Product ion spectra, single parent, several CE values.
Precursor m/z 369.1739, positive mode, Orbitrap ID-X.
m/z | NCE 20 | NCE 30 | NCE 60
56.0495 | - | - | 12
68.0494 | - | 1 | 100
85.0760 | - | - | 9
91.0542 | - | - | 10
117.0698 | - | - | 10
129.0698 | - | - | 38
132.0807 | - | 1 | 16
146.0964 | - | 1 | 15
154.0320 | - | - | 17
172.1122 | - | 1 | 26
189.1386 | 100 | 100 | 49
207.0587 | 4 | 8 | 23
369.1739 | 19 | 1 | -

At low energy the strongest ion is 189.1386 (C12H17N2+), but at high energy 68.0494 (C4H6N+) outgrows it.
Adduct: [M+H]+
Fragments: 207.0587 C10H11N2OS+; 189.1386 C12H17N2+; 172.1122 C12H14N+; 146.0964 C10H12N+; 132.0807 C9H10N+; 129.0698 C10H9+; 91.0542 C7H7+; 68.0494 C4H6N+
Formula: C20H24N4OS
Smiles: Cc1sc2nc(C(C)N3CC(N)C(c4ccccc4)C3)[nH]c(=O)c2c1C
